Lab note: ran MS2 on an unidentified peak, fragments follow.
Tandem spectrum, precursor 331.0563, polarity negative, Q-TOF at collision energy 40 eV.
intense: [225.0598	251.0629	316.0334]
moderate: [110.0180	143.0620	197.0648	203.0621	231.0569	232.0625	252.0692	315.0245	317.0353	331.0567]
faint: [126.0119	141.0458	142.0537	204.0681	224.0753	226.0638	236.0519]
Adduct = [M-H]-
Neutral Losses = CH3 (a methyl radical) to 316.0334
Formula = C16H13FN2O3S
Groups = methoxy; sulfonamide; benzene ring; pyridine; aryl fluoride
Smiles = COc1cc(S(=O)(=O)Nc2cnc3ccccc3c2)ccc1F
